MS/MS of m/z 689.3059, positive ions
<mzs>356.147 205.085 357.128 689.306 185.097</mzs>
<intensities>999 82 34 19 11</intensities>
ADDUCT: [2M+Na]+
FORMULA: C18H23NO5
SMILES: O=C(O)CC1(CC(=O)Nc2cccc3c2OCCO3)CCCCC1
INSTRUMENT: Bruker timsTOF Pro 2
COLLISION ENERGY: stepped 20/40/60 eV
CCS: 251.9
